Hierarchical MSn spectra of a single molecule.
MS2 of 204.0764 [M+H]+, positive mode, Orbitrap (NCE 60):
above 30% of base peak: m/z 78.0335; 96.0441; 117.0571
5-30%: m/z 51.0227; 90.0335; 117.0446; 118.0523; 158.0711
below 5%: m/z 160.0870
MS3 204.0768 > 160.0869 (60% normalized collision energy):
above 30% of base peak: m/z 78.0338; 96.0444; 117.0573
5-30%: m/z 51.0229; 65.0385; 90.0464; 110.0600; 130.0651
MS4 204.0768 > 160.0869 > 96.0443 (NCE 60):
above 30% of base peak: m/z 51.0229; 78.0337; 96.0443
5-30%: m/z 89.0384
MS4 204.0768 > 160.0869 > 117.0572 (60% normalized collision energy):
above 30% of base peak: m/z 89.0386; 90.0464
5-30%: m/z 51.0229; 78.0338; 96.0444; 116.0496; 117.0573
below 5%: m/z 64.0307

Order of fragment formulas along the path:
C10H10N3O2+ -(CO2)-> C9H10N3+ -(CH3N2)-> C8H7N+
Q: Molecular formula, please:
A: C10H9N3O2
Q: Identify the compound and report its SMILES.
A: Cc1cc(C(=O)O)nn1-c1ccccn1
